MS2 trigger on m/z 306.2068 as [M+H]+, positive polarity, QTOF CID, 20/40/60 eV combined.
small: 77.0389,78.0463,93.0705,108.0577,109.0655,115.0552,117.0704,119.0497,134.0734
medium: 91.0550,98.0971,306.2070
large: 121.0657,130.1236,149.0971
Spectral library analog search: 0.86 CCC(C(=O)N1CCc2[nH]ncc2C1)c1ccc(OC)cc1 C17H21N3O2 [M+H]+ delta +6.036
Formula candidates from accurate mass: C11H27N7OS (-0.8 ppm), C18H27NO3 (+1.4 ppm), C16H29F2NS (+2.1 ppm), C15H31NO3S (-9.6 ppm); 10 CHNOPSFCl formulas within 10 ppm
What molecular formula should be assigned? C18H27NO3
Precursor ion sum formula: C18H28NO3+
Product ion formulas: 149.0971 C10H13O+; 134.0734 C9H10O+; 130.1236 C7H16NO+; 121.0657 C8H9O+; 98.0971 C6H12N+; 91.0550 C7H7+; 77.0389 C6H5+
Give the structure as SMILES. C(OC)C1CCCN(C(=O)C(CC)c2ccc(OC)cc2)C1
Molecule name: 1-[3-(methoxymethyl)piperidin-1-yl]-2-(4-methoxyphenyl)butan-1-one
